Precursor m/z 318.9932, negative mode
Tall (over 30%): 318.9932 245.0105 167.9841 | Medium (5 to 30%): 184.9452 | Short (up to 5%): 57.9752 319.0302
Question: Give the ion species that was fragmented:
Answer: [M-H]-
Question: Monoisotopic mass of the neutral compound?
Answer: 320.0013
Question: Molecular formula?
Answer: C10H7F3N4OS2
Question: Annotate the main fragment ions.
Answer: 167.9841 C3HF3N3S-
Question: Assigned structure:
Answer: O=C(CSc1ccccn1)Nc1nnc(C(F)(F)F)s1
Question: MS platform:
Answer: Orbitrap ID-X
Question: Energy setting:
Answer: NCE 20%
